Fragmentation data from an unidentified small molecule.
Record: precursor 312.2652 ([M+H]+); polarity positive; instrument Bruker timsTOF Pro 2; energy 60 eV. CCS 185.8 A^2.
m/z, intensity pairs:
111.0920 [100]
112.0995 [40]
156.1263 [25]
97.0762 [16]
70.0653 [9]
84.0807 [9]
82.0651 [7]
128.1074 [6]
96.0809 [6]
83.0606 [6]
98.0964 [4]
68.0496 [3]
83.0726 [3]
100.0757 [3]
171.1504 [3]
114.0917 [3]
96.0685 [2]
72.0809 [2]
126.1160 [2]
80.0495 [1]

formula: C17H33N3O2
smiles: COCCN1CCN(CCC(=O)NC2CCCCC2)CC1C
name: N-cyclohexyl-3-[4-(2-methoxyethyl)-3-methylpiperazin-1-yl]propanamide
